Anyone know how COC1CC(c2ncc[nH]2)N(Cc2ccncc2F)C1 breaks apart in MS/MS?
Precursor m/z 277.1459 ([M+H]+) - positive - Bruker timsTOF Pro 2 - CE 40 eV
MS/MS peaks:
S (> 30 %): 177.0832	110.0409 | M (5–30 %): 209.1093 | W (≤ 5 %): 83.0303	157.0769
